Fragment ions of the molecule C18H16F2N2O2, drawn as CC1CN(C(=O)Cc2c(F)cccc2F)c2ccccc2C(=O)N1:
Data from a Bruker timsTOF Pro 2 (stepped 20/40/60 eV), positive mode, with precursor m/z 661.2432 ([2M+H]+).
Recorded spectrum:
118.065 : 6% C8H8N+
127.035 : 3% C7H5F2+
159.092 : 6% C10H11N2+
177.103 : 100% C10H13N2O+
331.126 : 74% C18H17F2N2O2+
Collision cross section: 236.4
